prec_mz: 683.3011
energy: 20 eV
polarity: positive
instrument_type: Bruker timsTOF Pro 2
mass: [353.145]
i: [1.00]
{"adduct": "[2M+Na]+", "formula": "C16H21F3N2O2"}
